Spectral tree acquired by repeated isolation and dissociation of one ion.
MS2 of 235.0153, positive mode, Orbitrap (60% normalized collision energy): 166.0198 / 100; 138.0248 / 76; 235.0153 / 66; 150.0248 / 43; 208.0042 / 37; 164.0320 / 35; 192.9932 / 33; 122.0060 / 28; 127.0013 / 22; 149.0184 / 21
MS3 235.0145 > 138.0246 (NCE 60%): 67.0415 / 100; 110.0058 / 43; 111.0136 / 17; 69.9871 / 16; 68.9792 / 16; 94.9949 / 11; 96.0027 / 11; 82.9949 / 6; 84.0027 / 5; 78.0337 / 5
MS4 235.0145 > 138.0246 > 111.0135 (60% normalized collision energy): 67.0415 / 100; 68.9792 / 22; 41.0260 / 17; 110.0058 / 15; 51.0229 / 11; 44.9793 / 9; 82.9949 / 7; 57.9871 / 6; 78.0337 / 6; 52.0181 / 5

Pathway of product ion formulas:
C8H6F3N2OS+ -(C2F3O)-> C6H6N2S+ -(CHN)-> C5H5NS+
Adduct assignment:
[M+H]+
Determine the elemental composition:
C8H5F3N2OS
State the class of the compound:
Organoheterocyclic compounds / Benzothiazoles
Suggested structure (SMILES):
Nc1nc2ccc(OC(F)(F)F)cc2s1
Chemical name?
riluzole
